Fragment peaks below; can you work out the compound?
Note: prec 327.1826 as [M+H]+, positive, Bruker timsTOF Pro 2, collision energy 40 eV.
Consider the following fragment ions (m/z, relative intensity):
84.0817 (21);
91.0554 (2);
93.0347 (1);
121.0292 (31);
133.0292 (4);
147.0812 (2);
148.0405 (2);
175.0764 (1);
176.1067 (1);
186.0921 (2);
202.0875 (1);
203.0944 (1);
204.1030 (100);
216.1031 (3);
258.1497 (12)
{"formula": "C18H22N4O2", "smiles": "O=C(c1ccccc1OCC1CC1)N1CCCC1Cn1cncn1"}
